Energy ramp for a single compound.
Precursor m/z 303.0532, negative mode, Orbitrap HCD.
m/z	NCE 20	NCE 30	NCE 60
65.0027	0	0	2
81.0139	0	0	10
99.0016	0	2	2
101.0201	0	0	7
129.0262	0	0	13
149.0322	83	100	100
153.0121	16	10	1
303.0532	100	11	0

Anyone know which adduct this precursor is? [M-H]-. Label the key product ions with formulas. 153.0121 C6H5N2OS-. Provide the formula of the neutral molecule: C11H11F3N4OS. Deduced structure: Cc1cc(C(F)(F)F)nn1CCC(=O)Nc1nccs1. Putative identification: 3-[5-methyl-3-(trifluoromethyl)-1H-pyrazol-1-yl]-N-(1,3-thiazol-2-yl)propanamide.
